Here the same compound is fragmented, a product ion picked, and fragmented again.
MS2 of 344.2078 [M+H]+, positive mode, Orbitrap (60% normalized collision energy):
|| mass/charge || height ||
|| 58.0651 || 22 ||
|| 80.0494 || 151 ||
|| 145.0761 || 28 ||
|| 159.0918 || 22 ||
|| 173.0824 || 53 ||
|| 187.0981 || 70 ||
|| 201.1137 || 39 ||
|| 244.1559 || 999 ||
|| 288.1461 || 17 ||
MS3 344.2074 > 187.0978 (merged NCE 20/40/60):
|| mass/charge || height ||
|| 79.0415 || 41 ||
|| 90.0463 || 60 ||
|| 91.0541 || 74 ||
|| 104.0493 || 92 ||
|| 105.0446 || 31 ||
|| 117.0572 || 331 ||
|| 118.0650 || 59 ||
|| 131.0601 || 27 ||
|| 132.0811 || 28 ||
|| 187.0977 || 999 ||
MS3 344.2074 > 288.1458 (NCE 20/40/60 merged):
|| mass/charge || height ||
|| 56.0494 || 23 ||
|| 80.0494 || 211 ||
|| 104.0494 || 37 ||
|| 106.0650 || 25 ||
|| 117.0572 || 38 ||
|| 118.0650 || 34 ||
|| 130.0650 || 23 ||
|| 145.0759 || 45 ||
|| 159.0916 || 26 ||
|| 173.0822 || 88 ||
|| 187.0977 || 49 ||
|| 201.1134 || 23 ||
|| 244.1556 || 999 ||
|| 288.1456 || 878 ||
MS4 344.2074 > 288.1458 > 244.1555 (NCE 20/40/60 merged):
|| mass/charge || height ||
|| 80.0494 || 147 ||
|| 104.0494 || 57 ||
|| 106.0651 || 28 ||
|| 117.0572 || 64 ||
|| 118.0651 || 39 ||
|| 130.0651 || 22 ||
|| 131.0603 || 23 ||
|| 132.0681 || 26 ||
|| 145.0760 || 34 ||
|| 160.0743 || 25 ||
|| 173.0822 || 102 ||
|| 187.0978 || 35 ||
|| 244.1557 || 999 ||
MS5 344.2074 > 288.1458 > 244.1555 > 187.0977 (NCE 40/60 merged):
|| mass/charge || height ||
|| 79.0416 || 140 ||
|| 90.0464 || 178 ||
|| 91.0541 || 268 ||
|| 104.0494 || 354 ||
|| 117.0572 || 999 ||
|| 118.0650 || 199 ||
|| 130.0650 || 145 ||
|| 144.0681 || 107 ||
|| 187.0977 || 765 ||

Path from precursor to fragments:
C18H26N5O2+ -(C8H15NO2)-> C10H11N4+
C18H26N5O2+ -(C4H8)-> C14H18N5O2+ -(CO2)-> C13H18N5+ -(C3H7N)-> C10H11N4+
- Elemental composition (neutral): C18H25N5O2
- What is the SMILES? CC(C)(C)OC(=O)N1CCCN(c2cc(-c3ccncc3)[nH]n2)CC1
